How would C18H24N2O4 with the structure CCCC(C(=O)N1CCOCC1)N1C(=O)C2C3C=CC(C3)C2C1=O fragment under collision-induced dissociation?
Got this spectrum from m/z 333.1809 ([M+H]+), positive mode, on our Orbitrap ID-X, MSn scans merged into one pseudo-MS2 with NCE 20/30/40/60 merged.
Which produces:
110.024 | 100
152.070 | 61
267.134 | 56
218.118 | 32
333.181 | 24
82.029 | 19
55.054 | 13
88.076 | 10
53.002 | 10
246.113 | 8
55.018 | 8
80.013 | 6
98.024 | 5
54.010 | 4
67.054 | 3
82.005 | 3
